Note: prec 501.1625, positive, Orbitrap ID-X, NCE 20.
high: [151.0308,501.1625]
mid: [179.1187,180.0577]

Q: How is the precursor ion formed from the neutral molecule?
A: [M+H]+
Q: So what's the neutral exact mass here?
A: 500.1537
Q: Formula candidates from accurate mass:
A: C17H28ClF6N4O2P (+1.9 ppm), C26H29ClN2O4S (+3.1 ppm), C15H27F2N8O5PS (+4.3 ppm), C15H29Cl2F3N6O5 (+4.7 ppm); 225 CHNOPSFCl formulas within 5 ppm
Q: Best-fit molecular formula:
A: C26H29ClN2O4S
Q: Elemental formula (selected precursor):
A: C26H30ClN2O4S+
Q: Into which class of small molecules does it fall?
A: Benzene and substituted derivatives / Sulfanilides
Q: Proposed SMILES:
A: c1(C=CCN(C)Cc2ccccc2N(CCO)S(=O)(=O)c2ccc(OC)cc2)ccc(Cl)cc1
Q: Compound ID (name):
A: kn-93
